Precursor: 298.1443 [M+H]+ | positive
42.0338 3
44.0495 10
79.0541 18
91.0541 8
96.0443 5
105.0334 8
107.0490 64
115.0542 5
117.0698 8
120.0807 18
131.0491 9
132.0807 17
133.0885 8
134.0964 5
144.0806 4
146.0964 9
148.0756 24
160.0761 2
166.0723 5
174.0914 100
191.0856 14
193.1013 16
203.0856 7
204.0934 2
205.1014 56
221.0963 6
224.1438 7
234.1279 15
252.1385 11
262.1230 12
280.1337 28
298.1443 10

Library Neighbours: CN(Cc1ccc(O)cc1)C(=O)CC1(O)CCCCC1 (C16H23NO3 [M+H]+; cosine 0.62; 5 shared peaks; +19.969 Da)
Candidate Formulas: C11H25ClN3O2P (-0.9 ppm), C13H22F3NOS (-1.3 ppm), C18H19NO3 (+1.8 ppm), C10H23N3O5S (+4.0 ppm), C13H20ClN5O (+4.7 ppm); 13 CHNOPSFCl formulas within 5 ppm
Formula: C18H19NO3
Fragments: 280.1337 C18H18NO2+, 205.1014 C16H13+, 174.0914 C11H12NO+, 148.0756 C9H10NO+, 132.0807 C9H10N+, 120.0807 C8H10N+, 107.0490 C7H7O+, 79.0541 C6H7+
Class: Pyrrolidines
Groups: lactam, alcohol, benzene ring
Name: L-Clausenamide
Smiles: OC(c1ccccc1)C1C(c2ccccc2)C(O)C(=O)N1C
Instrument: Orbitrap ID-X
Collision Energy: NCE 30
